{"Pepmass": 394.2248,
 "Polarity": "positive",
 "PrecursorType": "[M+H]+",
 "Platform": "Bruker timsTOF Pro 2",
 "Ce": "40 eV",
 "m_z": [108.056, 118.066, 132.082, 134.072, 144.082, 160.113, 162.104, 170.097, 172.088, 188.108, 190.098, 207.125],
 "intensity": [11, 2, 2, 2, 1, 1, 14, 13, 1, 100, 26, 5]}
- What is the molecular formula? C22H27N5O2
- Canonical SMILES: CC(NC(=O)C1CCN(c2cnccn2)CC1)c1cccc(N2CCCC2=O)c1
